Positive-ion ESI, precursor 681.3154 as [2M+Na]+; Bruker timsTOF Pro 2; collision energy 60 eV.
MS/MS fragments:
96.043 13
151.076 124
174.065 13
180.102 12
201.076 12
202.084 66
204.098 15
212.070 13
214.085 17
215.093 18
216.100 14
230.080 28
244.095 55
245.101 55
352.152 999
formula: C19H23NO4
precursor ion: C38H46N2NaO8+
rdbe: 9
smiles: COc1ccc(CN(C)C(=O)COc2ccc(C)cc2)c(OC)c1
